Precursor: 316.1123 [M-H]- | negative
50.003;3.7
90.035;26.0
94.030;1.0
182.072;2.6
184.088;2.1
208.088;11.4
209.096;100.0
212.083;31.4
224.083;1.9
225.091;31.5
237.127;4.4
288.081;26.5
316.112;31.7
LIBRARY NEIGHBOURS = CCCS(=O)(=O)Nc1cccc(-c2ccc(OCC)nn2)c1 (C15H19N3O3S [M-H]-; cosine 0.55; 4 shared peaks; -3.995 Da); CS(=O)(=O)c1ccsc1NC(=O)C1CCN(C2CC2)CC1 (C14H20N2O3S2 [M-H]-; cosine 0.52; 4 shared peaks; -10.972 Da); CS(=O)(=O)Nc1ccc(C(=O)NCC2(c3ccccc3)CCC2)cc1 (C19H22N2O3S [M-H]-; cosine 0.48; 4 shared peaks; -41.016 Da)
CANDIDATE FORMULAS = C16H19N3O2S (-0.7 ppm), C13H17F2N3O4 (+2.7 ppm), C9H16FN9OS (+4.2 ppm); 24 CHNOPSFCl formulas within 5 ppm
FORMULA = C16H19N3O2S
FRAGMENTS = 288.081 C14H14N3O2S-; 237.127 C15H15N3-; 209.096 C13H11N3-; 208.088 C13H10N3-; 90.035 C6H4N-
RDBE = 9
SMILES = Cc1nc(Nc2ccc(S(C)(=O)=O)cc2)cc(C2CCC2)n1
INSTRUMENT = Orbitrap ID-X, MSn scans merged into one pseudo-MS2
COLLISION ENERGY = NCE 20/40/45/60 merged
